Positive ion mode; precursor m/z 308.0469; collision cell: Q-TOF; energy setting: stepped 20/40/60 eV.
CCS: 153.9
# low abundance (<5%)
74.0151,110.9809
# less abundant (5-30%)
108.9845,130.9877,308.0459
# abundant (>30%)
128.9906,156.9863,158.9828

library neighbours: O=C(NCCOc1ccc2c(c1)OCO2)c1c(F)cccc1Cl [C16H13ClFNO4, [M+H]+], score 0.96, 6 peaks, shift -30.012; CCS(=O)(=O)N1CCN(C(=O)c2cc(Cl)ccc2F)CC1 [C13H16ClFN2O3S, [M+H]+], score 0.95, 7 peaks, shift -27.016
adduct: [M+H-NH3]+
neutral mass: 324.0653
formula: C13H13ClF4N2O
smiles: NC1CCC(C(F)(F)F)N(C(=O)c2ccc(Cl)cc2F)C1
